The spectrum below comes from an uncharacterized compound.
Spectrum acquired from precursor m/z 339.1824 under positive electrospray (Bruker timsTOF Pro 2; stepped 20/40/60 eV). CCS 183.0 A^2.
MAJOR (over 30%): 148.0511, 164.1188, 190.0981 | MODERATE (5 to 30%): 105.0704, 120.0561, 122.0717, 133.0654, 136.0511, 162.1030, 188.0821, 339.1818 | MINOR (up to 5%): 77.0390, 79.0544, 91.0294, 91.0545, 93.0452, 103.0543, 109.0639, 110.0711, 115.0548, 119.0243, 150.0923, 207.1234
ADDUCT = [M+H]+
FORMULA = C19H22N4O2
SMILES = O=C(Nc1cccnc1N1CCCC1)NC1c2ccccc2CC1O
